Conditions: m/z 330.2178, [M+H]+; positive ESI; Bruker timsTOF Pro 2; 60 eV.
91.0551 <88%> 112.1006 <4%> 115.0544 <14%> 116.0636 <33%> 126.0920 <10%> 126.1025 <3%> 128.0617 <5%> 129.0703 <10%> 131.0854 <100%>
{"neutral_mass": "329.2103", "formula": "C19H27N3O2", "diagnostic_ions": "91.0551 = benzyl/tropylium", "smiles": "c12ccccc1CCCC2NC(=O)CN1CCN(C)C(=O)C1(C)C"}
